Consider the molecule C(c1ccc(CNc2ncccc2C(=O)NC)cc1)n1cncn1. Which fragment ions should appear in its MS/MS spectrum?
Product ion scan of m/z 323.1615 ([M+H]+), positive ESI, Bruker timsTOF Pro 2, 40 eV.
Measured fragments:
big peaks, above 30% of base peak at m/z 118.0657, 195.0926, 223.0876.
mid-size peaks, 5-30% at m/z 91.0546, 145.0768, 172.0878, 194.0845, 196.0908, 208.0644.
small peaks, below 5% at m/z 128.0502, 180.0709.
Collision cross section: 178.9
